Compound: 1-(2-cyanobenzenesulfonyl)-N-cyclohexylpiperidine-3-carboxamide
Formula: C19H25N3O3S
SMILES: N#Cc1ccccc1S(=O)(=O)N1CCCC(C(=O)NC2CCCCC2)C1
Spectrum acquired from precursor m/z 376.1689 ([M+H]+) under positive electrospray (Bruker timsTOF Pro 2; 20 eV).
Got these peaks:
high: 376.1705 277.0647 294.0911 249.0702. mid: 100.1131.
